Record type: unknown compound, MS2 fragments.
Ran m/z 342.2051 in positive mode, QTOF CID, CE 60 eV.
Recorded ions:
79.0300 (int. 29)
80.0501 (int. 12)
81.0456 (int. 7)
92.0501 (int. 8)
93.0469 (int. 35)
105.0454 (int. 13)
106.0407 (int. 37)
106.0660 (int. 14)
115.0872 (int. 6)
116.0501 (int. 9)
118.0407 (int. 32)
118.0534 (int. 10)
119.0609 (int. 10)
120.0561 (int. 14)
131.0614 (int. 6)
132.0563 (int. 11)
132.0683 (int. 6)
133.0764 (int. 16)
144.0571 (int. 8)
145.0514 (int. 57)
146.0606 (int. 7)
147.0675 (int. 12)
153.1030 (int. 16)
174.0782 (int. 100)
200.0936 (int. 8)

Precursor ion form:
[M+H]+
What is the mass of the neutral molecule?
341.1964
Proposed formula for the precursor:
C17H24N7O+
Annotate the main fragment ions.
174.0782 C8H8N5+, 145.0514 C7H5N4+, 106.0407 C5H4N3+
m/z 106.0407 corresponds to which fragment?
C5H4N3+
Q: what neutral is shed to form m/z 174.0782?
C9H16N2O
Molecular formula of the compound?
C17H23N7O
Compute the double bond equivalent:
10
Contained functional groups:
aniline nitrogen, urea, piperidine, pyrazole
Identified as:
1-ethyl-3-{1-[6-(1H-pyrazol-1-yl)pyrazin-2-yl]piperidin-4-yl}imidazolidin-2-one
Inferred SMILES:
CCN1CCN(C2CCN(c3cncc(-n4cccn4)n3)CC2)C1=O
